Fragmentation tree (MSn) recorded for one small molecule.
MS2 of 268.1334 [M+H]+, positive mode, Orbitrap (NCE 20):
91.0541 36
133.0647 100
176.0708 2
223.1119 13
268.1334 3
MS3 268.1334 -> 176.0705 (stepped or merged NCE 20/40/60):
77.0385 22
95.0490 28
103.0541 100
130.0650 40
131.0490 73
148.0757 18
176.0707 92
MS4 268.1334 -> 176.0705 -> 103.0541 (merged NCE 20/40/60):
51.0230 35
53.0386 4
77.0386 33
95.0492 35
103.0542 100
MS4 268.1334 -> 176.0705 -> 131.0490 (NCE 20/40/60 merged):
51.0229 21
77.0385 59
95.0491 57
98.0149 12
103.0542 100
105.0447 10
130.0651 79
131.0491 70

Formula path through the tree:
C17H18NO2+ -(C7H8)-> C10H10NO2+ -(C2H3NO2)-> C8H7+
C17H18NO2+ -(C7H8)-> C10H10NO2+ -(CH3NO)-> C9H7O+
{"formula": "C17H17NO2", "smiles": "O=C(NCc1ccccc1)C1OCCc2ccccc21"}
